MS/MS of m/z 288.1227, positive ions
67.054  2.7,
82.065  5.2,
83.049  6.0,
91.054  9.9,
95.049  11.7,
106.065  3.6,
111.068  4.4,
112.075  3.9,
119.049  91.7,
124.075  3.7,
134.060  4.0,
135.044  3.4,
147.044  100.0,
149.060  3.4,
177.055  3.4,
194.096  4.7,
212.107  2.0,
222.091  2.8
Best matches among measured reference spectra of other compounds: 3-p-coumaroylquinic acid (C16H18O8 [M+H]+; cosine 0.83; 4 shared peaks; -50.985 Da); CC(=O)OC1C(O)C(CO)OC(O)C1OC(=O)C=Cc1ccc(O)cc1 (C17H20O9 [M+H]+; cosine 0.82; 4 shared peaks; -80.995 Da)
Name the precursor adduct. [M+H]+
Which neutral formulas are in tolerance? C14H19F2NOS (-0.4 ppm), C16H17NO4 (-1.2 ppm), C9H23ClN3O3P (-3.9 ppm), C9H14FN7O3 (+4.2 ppm), C7H16F3N7S (+5.0 ppm); 16 CHNOPSFCl formulas within 5 ppm
MolecularFormula: C16H17NO4
Which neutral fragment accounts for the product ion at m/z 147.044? C7H11NO2
Give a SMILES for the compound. OC1C=C2CCN3Cc4cc5c(cc4C(C1O)C23)OCO5
State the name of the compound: lycorine
Family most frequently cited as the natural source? Amaryllidaceae
MS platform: Orbitrap ID-X
Which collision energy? NCE 60%
